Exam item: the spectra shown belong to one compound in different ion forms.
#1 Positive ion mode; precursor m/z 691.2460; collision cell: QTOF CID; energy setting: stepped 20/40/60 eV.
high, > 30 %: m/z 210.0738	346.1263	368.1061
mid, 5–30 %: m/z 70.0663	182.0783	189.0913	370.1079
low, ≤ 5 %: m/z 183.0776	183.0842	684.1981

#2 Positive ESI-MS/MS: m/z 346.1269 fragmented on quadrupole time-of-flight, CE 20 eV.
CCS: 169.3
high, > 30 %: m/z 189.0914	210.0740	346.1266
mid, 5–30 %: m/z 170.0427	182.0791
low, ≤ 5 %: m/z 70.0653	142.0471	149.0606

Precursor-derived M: 345.1194 from 691.2460 as [2M+H]+, 345.1196 from 346.1269 as [M+H]+.
Based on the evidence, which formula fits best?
C16H18F3NO4
Label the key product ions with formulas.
from the [2M+H]+ precursor, 346.1263 C16H19F3NO4+, 210.0738 C8H11F3NO2+, 189.0913 C12H13O2+, 182.0783 C7H11F3NO+, 70.0663 C4H8N+
Which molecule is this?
1-[2-(2,3-dihydro-1,4-benzodioxin-5-yl)pyrrolidin-1-yl]-2-(2,2,2-trifluoroethoxy)ethan-1-one
SMILES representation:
O=C(COCC(F)(F)F)N1CCCC1c1cccc2c1OCCO2
